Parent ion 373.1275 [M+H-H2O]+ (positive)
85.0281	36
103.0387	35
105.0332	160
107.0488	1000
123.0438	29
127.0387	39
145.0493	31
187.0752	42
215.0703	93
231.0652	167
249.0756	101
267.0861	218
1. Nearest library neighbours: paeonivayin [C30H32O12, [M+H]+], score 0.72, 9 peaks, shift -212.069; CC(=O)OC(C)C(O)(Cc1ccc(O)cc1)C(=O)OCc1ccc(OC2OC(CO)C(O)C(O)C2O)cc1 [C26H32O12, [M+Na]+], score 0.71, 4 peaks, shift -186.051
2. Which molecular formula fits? C20H22O8
3. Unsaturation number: 10
4. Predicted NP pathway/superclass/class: Shikimates and Phenylpropanoids > Phenolic acids (C6-C1) > Simple phenolic acids
5. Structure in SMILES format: O=C(OCC1OC(Oc2ccccc2CO)C(O)C(O)C1O)c1ccccc1
6. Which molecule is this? Populin
7. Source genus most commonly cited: Populus
8. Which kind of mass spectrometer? Orbitrap ID-X
9. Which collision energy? NCE 15
